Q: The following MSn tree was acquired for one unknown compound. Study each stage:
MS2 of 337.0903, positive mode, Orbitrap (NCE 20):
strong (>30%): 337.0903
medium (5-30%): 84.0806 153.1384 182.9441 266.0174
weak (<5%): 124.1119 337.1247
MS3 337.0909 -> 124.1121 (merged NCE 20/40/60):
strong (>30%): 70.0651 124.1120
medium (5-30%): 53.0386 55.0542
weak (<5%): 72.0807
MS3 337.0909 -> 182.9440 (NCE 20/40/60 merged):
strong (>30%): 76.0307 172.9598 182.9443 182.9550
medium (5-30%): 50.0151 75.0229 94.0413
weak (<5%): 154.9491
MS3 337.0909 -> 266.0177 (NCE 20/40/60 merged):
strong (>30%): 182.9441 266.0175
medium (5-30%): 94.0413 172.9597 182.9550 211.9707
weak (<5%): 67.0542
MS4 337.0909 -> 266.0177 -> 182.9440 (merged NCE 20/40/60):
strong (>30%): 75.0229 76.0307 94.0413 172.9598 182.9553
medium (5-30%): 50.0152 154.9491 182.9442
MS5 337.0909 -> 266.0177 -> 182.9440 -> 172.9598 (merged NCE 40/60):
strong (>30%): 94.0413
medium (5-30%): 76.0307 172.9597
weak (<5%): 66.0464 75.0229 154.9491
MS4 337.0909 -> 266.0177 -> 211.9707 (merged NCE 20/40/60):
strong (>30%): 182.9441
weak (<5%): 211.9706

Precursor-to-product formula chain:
C16H22BrN2O+ -(C8H8BrNO)-> C8H14N+
C16H22BrN2O+ -(C9H18N2)-> C7H4BrO+
C16H22BrN2O+ -(C4H9N)-> C12H13BrNO+ -(C5H9N)-> C7H4BrO+
C16H22BrN2O+ -(C4H9N)-> C12H13BrNO+ -(C4H6)-> C8H7BrNO+
Question: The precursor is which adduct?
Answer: [M+H]+
Question: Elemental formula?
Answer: C16H21BrN2O
Question: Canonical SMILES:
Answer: O=C(c1cccc(Br)c1)N1CCC(N2CCCC2)CC1
